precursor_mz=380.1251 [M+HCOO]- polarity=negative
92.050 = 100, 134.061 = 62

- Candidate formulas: C19H17N3O3 (-0.3 ppm), C17H19F2N3S (+0.4 ppm), C12H22F4NO3P (-1.3 ppm), C19H20ClF2N (+5.0 ppm); 27 CHNOPSFCl formulas within 5 ppm
- what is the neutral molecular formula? C19H17N3O3
- Determine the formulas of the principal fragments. 134.061 C8H8NO-; 92.050 C6H6N-
- What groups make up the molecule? amide, benzene ring, pyridine, furan
- Identify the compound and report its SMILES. CC(=O)Nc1ccc(C(=O)NCc2cncc(-c3ccco3)c2)cc1
- Instrument: Orbitrap ID-X
- CE: NCE 60
